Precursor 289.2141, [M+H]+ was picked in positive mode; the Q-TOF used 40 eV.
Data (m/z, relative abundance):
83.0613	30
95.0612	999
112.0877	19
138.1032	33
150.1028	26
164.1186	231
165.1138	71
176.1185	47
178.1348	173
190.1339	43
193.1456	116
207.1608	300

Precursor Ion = C15H25N6+
Fragments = 207.1608 C11H19N4+; 193.1456 C10H17N4+; 190.1339 C11H16N3+; 178.1348 C10H16N3+; 176.1185 C10H14N3+; 165.1138 C8H13N4+; 164.1186 C9H14N3+; 95.0612 C5H7N2+
Formula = C15H24N6
Smiles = c1(CN2CCCCC2c2n[nH]c(C(C)C)n2)cncn1C
Name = 1-[(1-methyl-1H-imidazol-5-yl)methyl]-2-[5-(propan-2-yl)-1H-1,2,4-triazol-3-yl]piperidine
